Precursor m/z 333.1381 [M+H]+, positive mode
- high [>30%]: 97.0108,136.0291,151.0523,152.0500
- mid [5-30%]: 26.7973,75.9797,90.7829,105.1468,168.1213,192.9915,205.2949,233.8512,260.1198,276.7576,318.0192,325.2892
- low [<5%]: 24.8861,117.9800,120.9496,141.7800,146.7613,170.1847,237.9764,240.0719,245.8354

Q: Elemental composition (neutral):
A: C16H20N4O2S
Q: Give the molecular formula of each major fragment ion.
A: 97.0108 C5H5S+
Q: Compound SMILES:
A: COc1ncccc1NC(=O)N1CCN(Cc2ccsc2)CC1
Q: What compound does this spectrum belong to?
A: N-(2-methoxypyridin-3-yl)-4-[(thiophen-3-yl)methyl]piperazine-1-carboxamide
Q: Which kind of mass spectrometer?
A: Bruker timsTOF Pro 2
Q: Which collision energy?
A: 60 eV
Q: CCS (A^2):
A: 242.1
